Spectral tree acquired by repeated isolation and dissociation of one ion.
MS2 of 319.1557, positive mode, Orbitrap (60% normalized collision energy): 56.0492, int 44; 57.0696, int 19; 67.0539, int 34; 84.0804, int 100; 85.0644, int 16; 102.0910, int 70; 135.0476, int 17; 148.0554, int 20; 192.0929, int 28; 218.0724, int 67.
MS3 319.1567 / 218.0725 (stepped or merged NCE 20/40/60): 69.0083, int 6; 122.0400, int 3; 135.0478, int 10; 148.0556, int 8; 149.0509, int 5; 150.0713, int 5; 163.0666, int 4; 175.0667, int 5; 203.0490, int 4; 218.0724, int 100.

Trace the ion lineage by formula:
C16H20FN4O2+, minus C5H11NO gives C11H9FN3O+
{"adduct": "[M+H]+", "formula": "C16H19FN4O2", "smiles": "Cn1nc(NC(=O)N2CCCC2CO)cc1-c1ccc(F)cc1"}
